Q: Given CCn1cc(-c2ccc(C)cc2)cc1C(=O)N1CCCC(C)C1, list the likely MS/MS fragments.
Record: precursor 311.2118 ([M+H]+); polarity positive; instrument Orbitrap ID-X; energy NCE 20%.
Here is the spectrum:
55.054/2 [C4H7+]  83.085/6 [C6H11+]  84.080/4 [C5H10N+]  98.096/3 [C6H12N+]  126.091/100 [C7H12NO+]  212.107/26 [C14H14NO+]  311.212/20 [C20H27N2O+]
